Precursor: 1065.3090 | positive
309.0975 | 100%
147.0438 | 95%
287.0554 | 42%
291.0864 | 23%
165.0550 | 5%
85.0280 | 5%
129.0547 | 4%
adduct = [M+H]+
neutral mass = 1064.3009
formula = C48H56O27
precursor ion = C48H57O27+
diagnostic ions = 147.0438 = coumaroyl acylium
np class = Shikimates and Phenylpropanoids > Flavonoids
smiles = CC1OC(OC2C(Oc3c(-c4ccc(O)cc4)oc4cc(OC5OC(CO)C(O)C(OC6OC(CO)C(O)C(O)C6O)C5OC(=O)C=Cc5ccc(O)cc5)cc(O)c4c3=O)OC(CO)C(O)C2O)C(O)C(O)C1O
instrument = Orbitrap ID-X
collision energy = NCE 20%
